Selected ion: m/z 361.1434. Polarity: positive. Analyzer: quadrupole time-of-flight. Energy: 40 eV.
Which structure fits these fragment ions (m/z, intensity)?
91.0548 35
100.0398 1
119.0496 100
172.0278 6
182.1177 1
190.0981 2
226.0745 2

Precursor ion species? [M+H]+
Mass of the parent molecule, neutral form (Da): 360.1353
State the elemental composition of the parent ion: C18H22ClN4O2+
Annotate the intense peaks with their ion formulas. 172.0278 C6H7ClN3O+; 119.0496 C8H7O+; 91.0548 C7H7+
Ion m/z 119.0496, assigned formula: C8H7O+
Assign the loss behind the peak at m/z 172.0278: C12H15NO
Predicted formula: C18H21ClN4O2
IHD? 10
Substructures: amide; aniline nitrogen; benzene ring; piperidine; aryl chloride
SMILES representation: Cc1ccccc1C(=O)NC1CCN(c2cnn(C)c(=O)c2Cl)CC1
